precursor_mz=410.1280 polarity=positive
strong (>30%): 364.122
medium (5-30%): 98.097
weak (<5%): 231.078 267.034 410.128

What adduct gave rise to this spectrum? [M+H]+. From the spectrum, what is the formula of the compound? C19H23NO7S. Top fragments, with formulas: 364.122 C18H22NO5S+; 267.034 C12H11O5S+; 98.097 C6H12N+. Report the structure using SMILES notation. CCOC(=O)c1oc2ccc(S(=O)(=O)N3CCCCCC3C(=O)O)cc2c1C. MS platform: Bruker timsTOF Pro 2. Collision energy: 20 eV. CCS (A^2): 197.3.
